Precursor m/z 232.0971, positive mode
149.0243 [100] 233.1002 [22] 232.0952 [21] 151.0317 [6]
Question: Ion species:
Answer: [M+H-NH3]+
Question: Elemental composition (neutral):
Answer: C13H16N2O3
Question: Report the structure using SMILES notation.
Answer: NC1CCCN(C(=O)c2cccc3c2OCO3)C1
Question: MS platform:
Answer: Bruker timsTOF Pro 2
Question: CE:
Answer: 20 eV
Question: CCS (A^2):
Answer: 145.4
